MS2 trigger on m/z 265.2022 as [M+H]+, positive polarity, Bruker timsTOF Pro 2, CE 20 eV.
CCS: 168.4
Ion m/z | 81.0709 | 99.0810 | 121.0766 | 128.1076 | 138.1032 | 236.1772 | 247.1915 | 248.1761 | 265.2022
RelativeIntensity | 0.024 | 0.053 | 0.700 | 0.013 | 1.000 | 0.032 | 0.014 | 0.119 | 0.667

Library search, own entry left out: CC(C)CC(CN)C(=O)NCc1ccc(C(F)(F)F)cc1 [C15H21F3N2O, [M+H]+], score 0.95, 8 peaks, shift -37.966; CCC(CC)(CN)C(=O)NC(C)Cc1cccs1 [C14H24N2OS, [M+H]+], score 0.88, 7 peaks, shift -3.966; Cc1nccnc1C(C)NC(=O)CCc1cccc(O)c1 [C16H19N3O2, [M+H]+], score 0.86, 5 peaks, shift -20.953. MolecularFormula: C14H24N4O. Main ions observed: 248.1761 C14H22N3O+, 236.1772 C13H22N3O+, 138.1032 C7H12N3+, 121.0766 C7H9N2+, 99.0810 C6H11O+. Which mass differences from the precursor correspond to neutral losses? H3N (ammonia) to 248.1761. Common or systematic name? 2-(aminomethyl)-4-methyl-N-(4,5,6,7-tetrahydro-1H-indazol-5-yl)pentanamide. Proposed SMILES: CC(C)CC(CN)C(=O)NC1CCc2[nH]ncc2C1.
